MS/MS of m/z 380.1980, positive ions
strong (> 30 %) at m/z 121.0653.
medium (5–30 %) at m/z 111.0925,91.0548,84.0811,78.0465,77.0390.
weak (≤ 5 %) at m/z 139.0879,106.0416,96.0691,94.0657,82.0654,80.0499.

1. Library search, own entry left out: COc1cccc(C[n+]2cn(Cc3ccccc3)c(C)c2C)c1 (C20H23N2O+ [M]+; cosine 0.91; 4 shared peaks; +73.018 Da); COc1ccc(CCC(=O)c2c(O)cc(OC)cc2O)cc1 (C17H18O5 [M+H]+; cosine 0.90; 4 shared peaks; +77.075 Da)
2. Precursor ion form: [M+H]+
3. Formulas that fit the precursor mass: C22H25N3O3 (+3.0 ppm), C18H31ClFNO4 (-4.9 ppm), C27H25NO (-7.6 ppm); 55 CHNOPSFCl formulas within 10 ppm
4. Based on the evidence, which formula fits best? C22H25N3O3
5. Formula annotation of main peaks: 121.0653 C8H9O+, 111.0925 C6H11N2+, 91.0548 C7H7+, 78.0465 C6H6+, 77.0390 C6H5+
6. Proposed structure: N(C(=O)Cc1ccc(OC)cc1)c1c(C(C)C)n(C)n(-c2ccccc2)c1=O
7. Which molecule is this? 2-(4-methoxyphenyl)-N-[1-methyl-3-oxo-2-phenyl-5-(propan-2-yl)-2,3-dihydro-1H-pyrazol-4-yl]acetamide
8. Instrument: Bruker timsTOF Pro 2
9. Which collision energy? 60 eV
10. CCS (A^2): 191.6
